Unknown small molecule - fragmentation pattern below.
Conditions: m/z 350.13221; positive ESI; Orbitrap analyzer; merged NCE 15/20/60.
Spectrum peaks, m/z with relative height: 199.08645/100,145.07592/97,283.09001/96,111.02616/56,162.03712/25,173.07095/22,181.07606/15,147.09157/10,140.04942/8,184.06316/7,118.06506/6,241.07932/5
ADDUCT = [M+H]+
FORMULA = C20H19N3OS
GROUPS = amide; benzene ring; indole; thiophene
SMILES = Cn1ccc2cc(NC(=O)CC(c3ccsc3)n3cccc3)ccc21
